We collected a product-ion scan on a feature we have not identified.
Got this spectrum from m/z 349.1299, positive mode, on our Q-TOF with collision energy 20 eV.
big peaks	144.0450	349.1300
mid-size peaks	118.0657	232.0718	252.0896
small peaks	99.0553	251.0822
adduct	[M+H]+
neutral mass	348.1222
precursor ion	C19H17N4O3+
fragments	252.0896 C15H12N2O2+; 144.0450 C9H6NO+; 118.0657 C8H8N+
formula	C19H16N4O3
rdbe	14
groups	amide; benzene ring; indole
name	N-{4-[(5-methyl-1,3,4-oxadiazol-2-yl)methoxy]phenyl}-1H-indole-6-carboxamide
smiles	Cc1nnc(COc2ccc(NC(=O)c3ccc4cc[nH]c4c3)cc2)o1
